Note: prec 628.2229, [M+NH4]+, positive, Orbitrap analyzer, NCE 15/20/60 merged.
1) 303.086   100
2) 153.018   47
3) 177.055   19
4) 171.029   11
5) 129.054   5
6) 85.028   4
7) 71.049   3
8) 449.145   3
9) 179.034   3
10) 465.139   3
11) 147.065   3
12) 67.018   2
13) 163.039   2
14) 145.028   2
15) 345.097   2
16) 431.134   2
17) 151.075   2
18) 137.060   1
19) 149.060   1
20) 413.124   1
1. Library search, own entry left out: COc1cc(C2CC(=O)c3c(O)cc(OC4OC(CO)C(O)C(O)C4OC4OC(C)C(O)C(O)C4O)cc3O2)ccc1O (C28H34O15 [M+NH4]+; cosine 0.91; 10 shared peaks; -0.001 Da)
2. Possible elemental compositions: C19H40Cl2N8O6S2 (+0.2 ppm), C28H34O15 (-1.1 ppm), C24H35N8O5PS2 (-3.1 ppm); 454 CHNOPSFCl formulas within 5 ppm
3. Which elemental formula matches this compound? C28H34O15
4. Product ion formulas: 303.086 C16H15O6+; 177.055 C10H9O3+; 171.029 C7H7O5+; 153.018 C7H5O4+; 129.054 C6H9O3+
5. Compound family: Phenylpropanoids and polyketides > Flavonoids > Flavonoid glycosides
6. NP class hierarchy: Shikimates and Phenylpropanoids > Flavonoids > Flavanones
7. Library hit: Neohesperidin
8. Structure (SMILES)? COc1ccc(C2CC(=O)c3c(O)cc(OC4OC(CO)C(O)C(O)C4OC4OC(C)C(O)C(O)C4O)cc3O2)cc1O
9. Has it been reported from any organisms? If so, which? Citrus reticulata, Citrus deliciosa, Citrus maxima, Citrus japonica and others
